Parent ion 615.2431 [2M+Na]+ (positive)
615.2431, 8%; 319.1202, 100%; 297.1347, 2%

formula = C16H16N4O2
rdbe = 11
instrument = Bruker timsTOF Pro 2
collision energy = 20 eV
ccs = 278.8
